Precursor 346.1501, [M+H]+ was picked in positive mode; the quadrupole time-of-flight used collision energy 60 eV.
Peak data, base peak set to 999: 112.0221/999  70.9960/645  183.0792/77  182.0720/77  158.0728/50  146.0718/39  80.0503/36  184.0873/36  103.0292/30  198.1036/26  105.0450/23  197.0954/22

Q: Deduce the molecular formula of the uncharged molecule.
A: C17H20FN5S
Q: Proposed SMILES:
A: Cc1nc(CN2CC(F)CC2CN(C)c2ncccc2C#N)cs1
